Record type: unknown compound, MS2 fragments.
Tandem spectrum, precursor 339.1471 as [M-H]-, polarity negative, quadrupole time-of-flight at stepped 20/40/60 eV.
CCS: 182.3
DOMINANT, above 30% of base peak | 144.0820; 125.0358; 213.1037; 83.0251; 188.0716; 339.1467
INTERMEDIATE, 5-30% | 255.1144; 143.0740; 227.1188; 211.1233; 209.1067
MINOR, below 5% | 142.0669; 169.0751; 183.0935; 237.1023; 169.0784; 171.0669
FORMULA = C18H20N4O3
RDBE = 11
GROUPS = amide, benzene ring, indole, morpholine
SMILES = Cc1nnc(C2CN(C(=O)c3cc4c(C)c(C)ccc4[nH]3)CCO2)o1
NAME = 4,5-dimethyl-2-[2-(5-methyl-1,3,4-oxadiazol-2-yl)morpholine-4-carbonyl]-1H-indole
